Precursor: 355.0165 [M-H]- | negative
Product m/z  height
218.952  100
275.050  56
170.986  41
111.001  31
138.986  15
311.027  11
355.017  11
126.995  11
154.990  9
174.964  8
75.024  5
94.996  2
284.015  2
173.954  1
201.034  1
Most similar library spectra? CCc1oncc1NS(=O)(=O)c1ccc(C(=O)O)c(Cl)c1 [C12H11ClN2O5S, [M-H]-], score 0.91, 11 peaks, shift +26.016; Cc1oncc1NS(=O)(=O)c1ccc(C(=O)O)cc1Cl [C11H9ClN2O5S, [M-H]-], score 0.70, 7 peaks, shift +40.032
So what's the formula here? C14H13ClN2O5S
Can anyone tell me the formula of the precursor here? C14H12ClN2O5S-
Annotate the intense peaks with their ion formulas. 275.050 C13H11N2O3S-, 218.952 C7H4ClO4S-, 111.001 C6H4Cl-
Key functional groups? carboxylic acid; sulfonamide; benzene ring; aryl chloride
Structure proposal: Cc1noc(C2CC2)c1NS(=O)(=O)c1ccc(C(=O)O)c(Cl)c1
Which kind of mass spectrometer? Bruker timsTOF Pro 2
Collision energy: stepped 20/40/60 eV
Collision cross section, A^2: 172.7
